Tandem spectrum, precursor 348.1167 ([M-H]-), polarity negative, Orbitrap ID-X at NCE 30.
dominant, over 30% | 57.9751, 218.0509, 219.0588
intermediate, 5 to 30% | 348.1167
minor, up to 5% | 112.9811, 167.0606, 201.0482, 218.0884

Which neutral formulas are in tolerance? C9H19ClF3N7O2 (-0.3 ppm), C12H15N9O4 (-2.1 ppm), C11H23Cl2F2N5O (-2.3 ppm), C9H21F2N5O5S (+2.4 ppm), C20H19N3OS (-2.6 ppm); 39 CHNOPSFCl formulas within 5 ppm. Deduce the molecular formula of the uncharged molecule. C20H19N3OS. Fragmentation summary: 219.0588 C11H11N2OS-, 218.0509 C11H10N2OS-, 57.9751 CNS-. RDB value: 13. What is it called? 5-(1H-indol-3-ylmethyl)-3-(1-phenylethyl)-2-thioxo-4-imidazolidinone. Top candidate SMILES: CC(c1ccccc1)N1C(=O)C(Cc2c[nH]c3ccccc23)NC1=S.
